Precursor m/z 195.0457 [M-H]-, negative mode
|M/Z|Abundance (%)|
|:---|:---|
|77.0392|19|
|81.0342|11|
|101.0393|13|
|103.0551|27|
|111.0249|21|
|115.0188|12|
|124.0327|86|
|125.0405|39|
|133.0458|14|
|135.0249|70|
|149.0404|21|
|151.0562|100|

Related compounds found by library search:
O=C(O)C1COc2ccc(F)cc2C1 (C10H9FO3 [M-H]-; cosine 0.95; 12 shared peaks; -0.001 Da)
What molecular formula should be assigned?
C10H9FO3
Assign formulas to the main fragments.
151.0562 C9H8FO-; 149.0404 C9H6FO-; 135.0249 C8H4FO-; 125.0405 C7H6FO-; 124.0327 C7H5FO-; 111.0249 C6H4FO-; 103.0551 C8H7-; 77.0392 C6H5-
Propose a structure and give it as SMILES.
O1c2ccc(F)cc2CCC1C(=O)O
MS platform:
Orbitrap ID-X
Collision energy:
60% (normalized)
